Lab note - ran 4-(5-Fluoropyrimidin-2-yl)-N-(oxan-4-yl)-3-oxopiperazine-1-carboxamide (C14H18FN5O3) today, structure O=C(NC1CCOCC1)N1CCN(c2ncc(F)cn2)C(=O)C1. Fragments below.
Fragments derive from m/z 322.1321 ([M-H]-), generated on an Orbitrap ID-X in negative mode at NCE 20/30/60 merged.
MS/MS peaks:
mz         abundance  Annotation
41.9979    221        CNO-
182.0684   229
183.0764   999
322.1311   686        C14H17FN5O3-
